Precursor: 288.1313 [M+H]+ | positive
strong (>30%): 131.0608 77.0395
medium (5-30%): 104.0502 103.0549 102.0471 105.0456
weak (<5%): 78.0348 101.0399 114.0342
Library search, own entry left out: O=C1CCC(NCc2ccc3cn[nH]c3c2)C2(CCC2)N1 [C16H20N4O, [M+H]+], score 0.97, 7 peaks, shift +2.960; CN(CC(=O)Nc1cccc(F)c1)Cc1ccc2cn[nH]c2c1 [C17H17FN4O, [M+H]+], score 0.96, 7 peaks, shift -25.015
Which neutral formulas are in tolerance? C16H15F2N3 (+2.2 ppm), C8H22FN5OS2 (-3.3 ppm), C10H17N5O5 (+3.7 ppm), C8H19F2N5O2S (+4.4 ppm), C12H24Cl2FNO (+7.4 ppm); 26 CHNOPSFCl formulas within 10 ppm
So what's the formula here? C16H15F2N3
MS2 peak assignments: 131.0608 C8H7N2+, 103.0549 C8H7+, 77.0395 C6H5+
Identified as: [2-(2,5-difluorophenyl)ethyl][(1H-indazol-6-yl)methyl]amine
Top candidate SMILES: c1(F)ccc(F)cc1CCNCc1ccc2cn[nH]c2c1
Instrument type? Bruker timsTOF Pro 2
CE: 60 eV
Collision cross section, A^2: 168.8
